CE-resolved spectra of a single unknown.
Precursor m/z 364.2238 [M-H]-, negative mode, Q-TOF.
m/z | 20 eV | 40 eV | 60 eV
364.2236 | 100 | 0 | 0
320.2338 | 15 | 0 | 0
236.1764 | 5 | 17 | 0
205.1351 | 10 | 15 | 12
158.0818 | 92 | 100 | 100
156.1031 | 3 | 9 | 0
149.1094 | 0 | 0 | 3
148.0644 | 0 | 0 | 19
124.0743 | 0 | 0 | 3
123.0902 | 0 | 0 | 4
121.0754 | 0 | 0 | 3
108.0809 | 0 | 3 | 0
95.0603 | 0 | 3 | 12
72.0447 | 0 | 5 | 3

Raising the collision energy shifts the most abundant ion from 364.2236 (C19H30N3O4-) to 158.0818 (C7H12NO3-).
Identify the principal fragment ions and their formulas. 320.2338 C18H30N3O2-; 236.1764 C13H22N3O-; 205.1351 C12H17N2O-; 158.0818 C7H12NO3-; 95.0603 C5H7N2-
Empirical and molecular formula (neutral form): C19H31N3O4
Which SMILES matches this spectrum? Cc1nn(CC(C)C)c(C)c1CCC(=O)N(CC(=O)O)C1CCOCC1
